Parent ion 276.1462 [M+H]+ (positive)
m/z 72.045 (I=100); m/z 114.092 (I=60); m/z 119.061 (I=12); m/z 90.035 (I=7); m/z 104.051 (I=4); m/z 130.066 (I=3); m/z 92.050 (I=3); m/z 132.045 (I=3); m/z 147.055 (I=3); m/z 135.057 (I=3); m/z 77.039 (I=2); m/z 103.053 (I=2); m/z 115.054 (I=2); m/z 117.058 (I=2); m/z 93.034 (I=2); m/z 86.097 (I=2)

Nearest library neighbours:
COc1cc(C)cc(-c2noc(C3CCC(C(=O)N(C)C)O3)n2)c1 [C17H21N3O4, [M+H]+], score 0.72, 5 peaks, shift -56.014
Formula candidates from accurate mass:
C13H17N5O2 (+2.5 ppm), C11H22N3O3P (-3.5 ppm), C7H19F2N5O4 (-5.8 ppm); 12 CHNOPSFCl formulas within 10 ppm
What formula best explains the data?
C13H17N5O2
What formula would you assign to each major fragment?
114.092 C6H12NO+; 72.045 C3H6NO+
Which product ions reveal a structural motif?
77.039 = phenyl
Proposed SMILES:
CN(C)C(=O)CCCn1nnn(-c2ccccc2)c1=O
Instrument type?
Bruker timsTOF Pro 2
Collision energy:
60 eV
CCS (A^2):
163.6
